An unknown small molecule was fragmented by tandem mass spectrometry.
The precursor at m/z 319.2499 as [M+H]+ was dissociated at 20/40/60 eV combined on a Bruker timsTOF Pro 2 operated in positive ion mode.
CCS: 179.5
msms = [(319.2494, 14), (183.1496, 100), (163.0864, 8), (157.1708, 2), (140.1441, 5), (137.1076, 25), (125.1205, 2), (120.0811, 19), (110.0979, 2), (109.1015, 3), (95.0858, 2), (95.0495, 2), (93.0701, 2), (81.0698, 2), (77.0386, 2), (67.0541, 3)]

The [M+H]+ assignment implies a neutral mass of 319.2499 - 1.0073 = 318.2426 Da.
A 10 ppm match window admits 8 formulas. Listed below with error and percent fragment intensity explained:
C15H31FN4O2 -1.5 ppm, 68%
C18H30N4O +2.1 ppm, 100%
C11H27FN10 +6.9 ppm, 88%
C18H30N4O is favoured by the fragmentation data (+2.1 ppm; RDBE 6).
Working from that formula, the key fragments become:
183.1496 C10H19N2O+, loss of C8H12N2
163.0864 C9H11N2O+, loss of C9H20N2
140.1441 C9H18N+, loss of C9H13N3O
137.1076 C8H13N2+, loss of C10H18N2O
120.0811 C8H10N+, loss of C10H21N3O
This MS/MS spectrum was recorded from Cc1ccc(CNC(=O)NCC2N(C)CCCC2(C)C)nc1C, which has the formula C18H30N4O.
